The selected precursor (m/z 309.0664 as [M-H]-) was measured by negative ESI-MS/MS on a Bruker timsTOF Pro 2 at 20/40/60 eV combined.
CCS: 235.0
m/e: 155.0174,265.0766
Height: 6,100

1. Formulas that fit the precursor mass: C12H14N4O4S (+0.3 ppm), C13H15F4O2P (-2.9 ppm), C19H15ClO2 (-7.7 ppm); 66 CHNOPSFCl formulas within 10 ppm
2. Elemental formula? C12H14N4O4S
3. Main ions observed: 265.0766 C11H13N4O2S-; 155.0174 C7H7O2S-
4. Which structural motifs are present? carboxylic acid, sulfonamide, benzene ring
5. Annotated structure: Cc1ccc(C(=O)O)c(S(=O)(=O)NCc2nncn2C)c1
